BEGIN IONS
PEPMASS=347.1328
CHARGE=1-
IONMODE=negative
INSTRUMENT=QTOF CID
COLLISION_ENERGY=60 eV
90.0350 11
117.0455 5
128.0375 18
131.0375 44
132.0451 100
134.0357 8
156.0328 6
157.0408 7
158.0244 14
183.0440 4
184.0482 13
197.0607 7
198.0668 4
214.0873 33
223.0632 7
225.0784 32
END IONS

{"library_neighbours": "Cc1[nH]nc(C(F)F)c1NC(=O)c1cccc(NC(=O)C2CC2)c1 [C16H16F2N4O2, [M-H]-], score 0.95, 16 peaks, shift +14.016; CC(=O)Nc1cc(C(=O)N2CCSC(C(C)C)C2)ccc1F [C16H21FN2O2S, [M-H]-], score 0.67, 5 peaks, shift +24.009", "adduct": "[M-H]-", "formula": "C17H18F2N4O2", "groups": "amide; benzene ring; pyrazole", "smiles": "Cc1[nH]nc(C(F)F)c1NC(=O)c1cccc(NC(=O)C2CC2C)c1"}
